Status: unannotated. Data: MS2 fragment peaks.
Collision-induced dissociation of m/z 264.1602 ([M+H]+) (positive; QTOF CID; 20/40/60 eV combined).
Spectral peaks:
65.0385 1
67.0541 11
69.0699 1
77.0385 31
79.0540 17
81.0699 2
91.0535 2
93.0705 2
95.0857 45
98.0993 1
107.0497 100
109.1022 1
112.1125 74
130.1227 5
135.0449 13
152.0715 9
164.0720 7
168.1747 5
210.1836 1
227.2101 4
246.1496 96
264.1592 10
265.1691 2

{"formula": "C15H21NO3", "smiles": "N(CC1CCCCC1O)C(=O)Cc1ccccc1O"}
